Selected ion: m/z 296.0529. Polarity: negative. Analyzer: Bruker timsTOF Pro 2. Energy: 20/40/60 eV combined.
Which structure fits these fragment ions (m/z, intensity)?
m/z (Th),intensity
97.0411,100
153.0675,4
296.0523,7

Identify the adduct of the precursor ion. [M-H]-
Candidate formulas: C10H17FNO4PS (+0.6 ppm), C12H15N3O2S2 (-1.3 ppm), C12H12F5NS (-3.0 ppm), C11H12ClN5O3 (-9.1 ppm); 57 CHNOPSFCl formulas within 10 ppm
Empirical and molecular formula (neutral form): C12H15N3O2S2
Precursor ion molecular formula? C12H14N3O2S2-
Putative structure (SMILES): Cc1cc(NC(=O)C(C)SCc2csc(C)n2)on1
